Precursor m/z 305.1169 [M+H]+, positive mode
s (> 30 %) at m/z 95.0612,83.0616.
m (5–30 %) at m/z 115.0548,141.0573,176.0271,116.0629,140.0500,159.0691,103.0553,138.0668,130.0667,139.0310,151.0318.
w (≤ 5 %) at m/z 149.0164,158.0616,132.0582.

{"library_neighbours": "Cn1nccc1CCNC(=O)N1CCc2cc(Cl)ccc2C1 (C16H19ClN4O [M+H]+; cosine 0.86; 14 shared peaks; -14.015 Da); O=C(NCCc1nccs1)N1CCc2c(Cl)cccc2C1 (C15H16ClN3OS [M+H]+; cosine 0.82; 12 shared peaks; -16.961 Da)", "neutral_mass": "304.1091", "formula": "C15H17ClN4O", "fragments": "176.0271 C10H7ClN+, 141.0573 C10H7N+, 115.0548 C9H7+, 95.0612 C5H7N2+, 83.0616 C4H7N2+", "smiles": "Cc1n[nH]cc1CNC(=O)N1CCc2cc(Cl)ccc2C1", "instrument": "Bruker timsTOF Pro 2", "collision_energy": "60 eV", "ccs": "174.7"}
